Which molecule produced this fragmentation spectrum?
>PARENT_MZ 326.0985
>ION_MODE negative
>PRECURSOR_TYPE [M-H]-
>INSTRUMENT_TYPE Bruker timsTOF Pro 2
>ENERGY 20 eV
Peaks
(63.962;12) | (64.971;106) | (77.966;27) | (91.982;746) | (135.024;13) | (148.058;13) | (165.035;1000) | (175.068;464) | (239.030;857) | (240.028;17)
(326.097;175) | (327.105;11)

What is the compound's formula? C14H18FN3O3S. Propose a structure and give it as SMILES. O=S(=O)(NCCc1c[nH]c2cc(F)ccc12)N1CCOCC1.
